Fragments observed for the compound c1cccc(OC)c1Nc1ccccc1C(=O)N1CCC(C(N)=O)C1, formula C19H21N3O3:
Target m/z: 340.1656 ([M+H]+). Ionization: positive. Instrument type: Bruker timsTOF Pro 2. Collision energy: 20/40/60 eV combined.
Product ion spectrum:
strong (>30%): 183.068 [C12H9NO+] 211.063 [C13H9NO2+] 226.087 [C14H12NO2+]
medium (5-30%): 154.066 [C11H8N+] 155.073 [C11H9N+]
weak (<5%): 129.058 [C9H7N+] 182.061 [C12H8NO+] 340.166 [C19H22N3O3+]
